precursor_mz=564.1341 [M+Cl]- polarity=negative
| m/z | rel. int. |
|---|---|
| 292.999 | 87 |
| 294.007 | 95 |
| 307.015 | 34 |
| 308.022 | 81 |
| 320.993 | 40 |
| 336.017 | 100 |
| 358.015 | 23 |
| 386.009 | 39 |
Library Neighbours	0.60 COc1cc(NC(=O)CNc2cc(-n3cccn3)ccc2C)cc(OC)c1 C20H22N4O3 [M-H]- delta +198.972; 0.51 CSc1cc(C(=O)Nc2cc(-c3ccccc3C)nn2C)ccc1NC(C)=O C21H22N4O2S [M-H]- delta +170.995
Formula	C26H29Cl2N5O3
Precursor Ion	C26H29Cl3N5O3-
Fragments	358.015 C17H10Cl2N3O2-, 336.017 C17H7ClN3O3-
Class	Organoheterocyclic compounds > Quinolines and derivatives > Aminoquinolines and derivatives
Groups	methoxy; tertiary amine; aniline nitrogen; nitrile; benzene ring; pyridine; piperazine
Smiles	c1(Nc2cc(OC)c(Cl)cc2Cl)c(C#N)cnc2cc(OCCCN3CCN(C)CC3)c(OC)cc12
Name	Bosutinib
Instrument	Orbitrap ID-X
Collision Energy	60% (normalized)
